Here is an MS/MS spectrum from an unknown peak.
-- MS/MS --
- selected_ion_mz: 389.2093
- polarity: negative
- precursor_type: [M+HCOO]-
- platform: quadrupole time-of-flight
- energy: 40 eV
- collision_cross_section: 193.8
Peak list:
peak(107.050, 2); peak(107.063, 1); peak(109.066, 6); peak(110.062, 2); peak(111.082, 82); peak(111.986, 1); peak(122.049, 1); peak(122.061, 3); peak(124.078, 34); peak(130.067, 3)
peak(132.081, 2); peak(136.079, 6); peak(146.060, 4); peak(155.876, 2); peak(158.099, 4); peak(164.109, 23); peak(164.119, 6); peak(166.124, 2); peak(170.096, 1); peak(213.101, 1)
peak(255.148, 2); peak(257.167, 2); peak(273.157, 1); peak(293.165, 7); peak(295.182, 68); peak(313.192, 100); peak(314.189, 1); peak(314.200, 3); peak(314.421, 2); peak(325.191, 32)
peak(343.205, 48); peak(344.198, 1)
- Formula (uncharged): C20H28N2O3
- Please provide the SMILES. C=C(C)C1OCCC1C(=O)NCC1CC(O)CN1Cc1ccccc1
